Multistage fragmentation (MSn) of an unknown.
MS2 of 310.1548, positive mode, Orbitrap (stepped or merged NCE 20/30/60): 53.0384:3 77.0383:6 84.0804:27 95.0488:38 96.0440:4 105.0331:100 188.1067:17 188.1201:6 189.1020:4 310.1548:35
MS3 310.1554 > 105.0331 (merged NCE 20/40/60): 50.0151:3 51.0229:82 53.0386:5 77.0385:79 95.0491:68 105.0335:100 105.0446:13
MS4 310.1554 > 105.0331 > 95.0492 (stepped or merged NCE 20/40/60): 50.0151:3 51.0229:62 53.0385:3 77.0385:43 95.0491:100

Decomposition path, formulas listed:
C18H20N3O2+ -(C11H15N3O)-> C7H5O+
Question: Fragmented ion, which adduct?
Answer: [M+H]+
Question: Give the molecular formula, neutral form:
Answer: C18H19N3O2
Question: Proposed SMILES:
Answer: O=C(NC1CCCN(C(=O)c2ccccc2)C1)c1ccccn1
